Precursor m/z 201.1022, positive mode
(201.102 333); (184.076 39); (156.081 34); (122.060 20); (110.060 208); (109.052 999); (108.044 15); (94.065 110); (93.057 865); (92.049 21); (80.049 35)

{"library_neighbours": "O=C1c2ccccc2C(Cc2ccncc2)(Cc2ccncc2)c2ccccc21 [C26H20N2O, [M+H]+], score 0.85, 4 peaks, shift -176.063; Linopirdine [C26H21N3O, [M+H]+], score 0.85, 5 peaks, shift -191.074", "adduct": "[M+H]+", "candidate_formulas": "C12H12N2O (-0.2 ppm), C4H14ClFN6 (-1.6 ppm)", "formula": "C12H12N2O", "precursor_ion": "C12H13N2O+", "fragments": "184.076 C12H10NO+; 110.060 C6H8NO+; 109.052 C6H7NO+; 94.065 C6H8N+; 93.057 C6H7N+", "neutral_losses": "H3N (ammonia) to 184.076", "rdbe": "8", "smiles": "Oc1ccccc1NCc1ccccn1", "instrument": "Orbitrap ID-X", "collision_energy": "NCE 30"}
